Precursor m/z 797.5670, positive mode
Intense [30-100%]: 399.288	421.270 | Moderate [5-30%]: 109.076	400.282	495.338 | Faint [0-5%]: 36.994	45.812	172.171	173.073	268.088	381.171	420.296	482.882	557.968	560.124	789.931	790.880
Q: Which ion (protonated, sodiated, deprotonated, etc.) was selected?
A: [2M+H]+
Q: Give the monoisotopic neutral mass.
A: 398.2794
Q: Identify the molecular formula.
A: C22H34N6O
Q: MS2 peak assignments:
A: 399.288 C22H35N6O+, 109.076 C6H9N2+
Q: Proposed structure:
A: CCn1cc(CN2CCCN(C(=O)c3cnn(CC(C)C)c3C3CC3)CC2)cn1
Q: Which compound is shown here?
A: 1-[5-cyclopropyl-1-(2-methylpropyl)-1H-pyrazole-4-carbonyl]-4-[(1-ethyl-1H-pyrazol-4-yl)methyl]-1,4-diazepane
Q: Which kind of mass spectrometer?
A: Bruker timsTOF Pro 2
Q: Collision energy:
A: 40 eV
Q: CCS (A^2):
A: 281.5
